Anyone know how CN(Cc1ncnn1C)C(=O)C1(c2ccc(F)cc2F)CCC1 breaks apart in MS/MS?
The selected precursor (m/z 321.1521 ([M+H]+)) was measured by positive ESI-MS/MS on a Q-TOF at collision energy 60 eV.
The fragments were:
127.036 <100> 139.036 <24> 119.029 <12> 152.043 <5> 147.036 <4> 167.067 <4> 99.023 <3> 101.020 <2> 147.060 <2> 146.053 <2>
